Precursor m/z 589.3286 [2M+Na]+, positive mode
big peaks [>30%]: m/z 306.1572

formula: C17H21N3O
instrument: Bruker timsTOF Pro 2
collision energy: 20 eV
ccs: 250.8
